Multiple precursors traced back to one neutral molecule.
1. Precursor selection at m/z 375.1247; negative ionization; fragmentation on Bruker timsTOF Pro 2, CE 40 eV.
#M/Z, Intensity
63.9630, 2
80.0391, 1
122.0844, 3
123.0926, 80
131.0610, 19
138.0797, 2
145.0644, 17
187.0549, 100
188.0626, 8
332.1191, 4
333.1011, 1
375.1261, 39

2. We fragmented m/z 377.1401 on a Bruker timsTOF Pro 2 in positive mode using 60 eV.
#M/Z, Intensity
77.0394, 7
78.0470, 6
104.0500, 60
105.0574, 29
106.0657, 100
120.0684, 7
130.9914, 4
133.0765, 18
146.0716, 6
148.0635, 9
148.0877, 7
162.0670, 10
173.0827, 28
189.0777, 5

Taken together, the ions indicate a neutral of 376.1320 from 375.1247 as [M-H]-, 376.1328 from 377.1401 as [M+H]+.
Elemental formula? C16H20N6O3S. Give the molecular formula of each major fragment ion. from the [M+H]+ precursor, 173.0827 C9H9N4+; 162.0670 C8H8N3O+; 106.0657 C7H8N+; 105.0574 C7H7N+; 104.0500 C7H6N+. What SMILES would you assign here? Cc1c(NS(=O)(=O)c2cn(CC(C)C)cn2)cccc1-n1cn[nH]c1=O. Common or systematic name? N-[2-methyl-3-(5-oxo-4,5-dihydro-1H-1,2,4-triazol-4-yl)phenyl]-1-(2-methylpropyl)-1H-imidazole-4-sulfonamide.
